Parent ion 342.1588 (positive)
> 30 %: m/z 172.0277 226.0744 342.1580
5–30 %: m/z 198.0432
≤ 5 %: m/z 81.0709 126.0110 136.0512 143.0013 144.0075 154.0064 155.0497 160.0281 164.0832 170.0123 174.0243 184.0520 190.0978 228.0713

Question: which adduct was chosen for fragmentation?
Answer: [M+H]+
Question: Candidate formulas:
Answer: C16H24ClN3O3 (+2.7 ppm), C14H20FN5O4 (+4.7 ppm), C12H28N3O4PS (-6.7 ppm), C11H22ClF2N7O (-8.0 ppm), C21H24ClNO (-9.1 ppm); 46 CHNOPSFCl formulas within 10 ppm
Question: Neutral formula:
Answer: C16H24ClN3O3
Question: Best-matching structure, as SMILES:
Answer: Cn1ncc(N2CCC(OCC3CCCCO3)CC2)c(Cl)c1=O
Question: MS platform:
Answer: Bruker timsTOF Pro 2
Question: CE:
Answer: 20/40/60 eV combined
Question: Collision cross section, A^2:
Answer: 178.1
